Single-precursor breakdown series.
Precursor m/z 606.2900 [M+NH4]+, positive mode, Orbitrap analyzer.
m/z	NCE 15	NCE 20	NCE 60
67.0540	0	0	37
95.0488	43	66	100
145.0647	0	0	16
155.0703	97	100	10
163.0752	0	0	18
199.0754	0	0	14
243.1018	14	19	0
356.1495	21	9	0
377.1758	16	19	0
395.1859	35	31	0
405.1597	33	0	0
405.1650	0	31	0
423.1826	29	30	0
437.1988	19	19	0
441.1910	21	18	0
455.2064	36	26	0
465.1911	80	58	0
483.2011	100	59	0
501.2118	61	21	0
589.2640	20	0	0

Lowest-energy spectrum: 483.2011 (C27H31O8+) on top. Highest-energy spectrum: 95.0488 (C6H7O+) on top.
Q: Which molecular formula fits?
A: C31H40O11
Q: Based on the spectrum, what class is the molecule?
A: Lipids and lipid-like molecules > Prenol lipids > Triterpenoids
Q: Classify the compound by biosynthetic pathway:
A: Terpenoids / Triterpenoids
Q: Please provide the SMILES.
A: COC(=O)C(O)C1C(C)(C)C(OC(=O)C(C)C)C2(O)C(=O)C1(C)C1CCC3(C)C(c4ccoc4)OC(=O)CC3C13OC23
Q: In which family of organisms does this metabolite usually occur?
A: Meliaceae
